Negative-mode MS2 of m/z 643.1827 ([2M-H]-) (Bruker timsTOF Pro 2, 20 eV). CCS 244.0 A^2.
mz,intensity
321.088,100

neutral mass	322.0954
formula	C18H14N2O4
fragments	321.088 C18H13N2O4-
